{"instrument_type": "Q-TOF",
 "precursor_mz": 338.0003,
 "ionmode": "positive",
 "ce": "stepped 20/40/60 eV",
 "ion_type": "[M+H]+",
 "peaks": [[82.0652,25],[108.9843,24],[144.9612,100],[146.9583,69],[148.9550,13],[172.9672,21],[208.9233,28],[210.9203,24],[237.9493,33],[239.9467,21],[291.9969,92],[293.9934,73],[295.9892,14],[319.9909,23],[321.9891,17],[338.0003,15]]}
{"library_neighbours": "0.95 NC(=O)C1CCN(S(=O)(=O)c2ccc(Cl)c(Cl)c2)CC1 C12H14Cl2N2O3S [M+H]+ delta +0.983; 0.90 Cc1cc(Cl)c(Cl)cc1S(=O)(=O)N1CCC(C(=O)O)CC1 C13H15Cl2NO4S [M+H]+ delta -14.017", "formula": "C12H13Cl2NO4S", "fragments": "291.9969 C11H12Cl2NO2S+, 237.9493 C7H6Cl2NO2S+, 208.9233 C6H3Cl2O2S+, 144.9612 C6H3Cl2+, 82.0652 C5H8N+", "smiles": "O=C(O)C1CCN(S(=O)(=O)c2cc(Cl)cc(Cl)c2)CC1"}
